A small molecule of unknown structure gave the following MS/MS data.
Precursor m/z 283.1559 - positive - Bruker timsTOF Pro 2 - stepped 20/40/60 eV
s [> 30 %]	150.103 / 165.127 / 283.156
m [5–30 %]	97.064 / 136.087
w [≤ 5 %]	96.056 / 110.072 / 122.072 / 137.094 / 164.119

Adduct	[M+H]+
Formula	C16H18N4O
Smiles	CC1(C)CCc2nnc(COc3ccc(C#N)cc3)n2C1
